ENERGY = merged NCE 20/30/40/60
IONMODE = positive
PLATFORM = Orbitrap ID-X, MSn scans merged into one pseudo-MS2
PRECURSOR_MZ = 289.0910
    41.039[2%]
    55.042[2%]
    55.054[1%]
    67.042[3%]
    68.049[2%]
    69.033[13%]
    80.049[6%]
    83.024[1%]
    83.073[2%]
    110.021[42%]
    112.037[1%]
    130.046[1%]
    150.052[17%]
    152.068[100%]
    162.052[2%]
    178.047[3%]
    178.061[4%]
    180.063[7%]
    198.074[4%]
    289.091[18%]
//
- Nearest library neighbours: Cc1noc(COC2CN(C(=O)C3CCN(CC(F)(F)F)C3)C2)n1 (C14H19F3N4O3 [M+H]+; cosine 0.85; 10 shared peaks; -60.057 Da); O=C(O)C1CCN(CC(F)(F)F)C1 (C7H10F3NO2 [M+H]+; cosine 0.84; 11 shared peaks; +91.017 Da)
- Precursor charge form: [M+H]+
- Best-fit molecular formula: C11H11F3N4O2
- Fragment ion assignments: 178.061 C8H8N3O2+; 152.068 C6H9F3N+; 150.052 C6H7F3N+; 110.021 C3H3F3N+; 80.049 C5H6N+
- Deduced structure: FC(F)(F)CN1CCC(c2nc(-c3cocn3)no2)C1
